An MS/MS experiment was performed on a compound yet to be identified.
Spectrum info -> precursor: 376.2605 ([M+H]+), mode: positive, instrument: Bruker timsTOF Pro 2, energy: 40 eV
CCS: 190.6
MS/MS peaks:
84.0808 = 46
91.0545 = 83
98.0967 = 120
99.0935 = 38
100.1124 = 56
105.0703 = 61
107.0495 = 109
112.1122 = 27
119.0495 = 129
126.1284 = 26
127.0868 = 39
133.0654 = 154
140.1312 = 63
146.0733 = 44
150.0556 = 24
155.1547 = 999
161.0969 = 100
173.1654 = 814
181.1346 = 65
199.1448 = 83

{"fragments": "173.1654 C9H21N2O+, 155.1547 C9H19N2+, 133.0654 C9H9O+", "formula": "C21H33N3O3", "groups": "alcohol; tertiary amine; urea; benzene ring; piperazine", "smiles": "CC1CN(C(=O)NCc2ccccc2OCC2CC2)CCN1CC(C)(C)O"}
